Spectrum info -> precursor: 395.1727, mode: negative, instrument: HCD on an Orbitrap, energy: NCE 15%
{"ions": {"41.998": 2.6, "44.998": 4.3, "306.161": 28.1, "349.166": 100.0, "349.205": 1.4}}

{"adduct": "[M+HCOO]-", "candidate_formulas": "C20H22N4O2 (+0.6 ppm), C15H25F3N4S (-2.0 ppm), C9H25ClF2N8O2 (-3.5 ppm), C15H22F4N4O (+4.3 ppm); 23 CHNOPSFCl formulas within 5 ppm", "formula": "C20H22N4O2", "neutral_losses": "CH2O2 (formic acid from the adduct) to 349.166", "smiles": "c1cccc(C(C)NC(=O)C(Cc2c[nH]c3ccccc23)NC(N)=O)c1"}
